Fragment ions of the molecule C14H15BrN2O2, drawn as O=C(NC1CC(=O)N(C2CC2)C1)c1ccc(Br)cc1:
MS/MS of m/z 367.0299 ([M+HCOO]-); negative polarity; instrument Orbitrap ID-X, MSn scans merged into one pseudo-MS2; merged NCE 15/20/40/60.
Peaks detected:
**+++ >30%** 321.0240 [C14H14BrN2O2-] 78.9187 [Br-] 197.9558 [C7H5BrNO-] 41.9983 [CNO-]
**++ 5-30%** 44.9977
**+ <5%** 179.9452 [C7H3BrN-]
